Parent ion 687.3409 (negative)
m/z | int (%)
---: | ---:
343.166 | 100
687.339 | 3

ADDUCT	[2M-H]-
FORMULA	C19H24N2O4
PRECURSOR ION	C38H47N4O8-
INSTRUMENT	Bruker timsTOF Pro 2
COLLISION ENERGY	20 eV
CCS	256.8
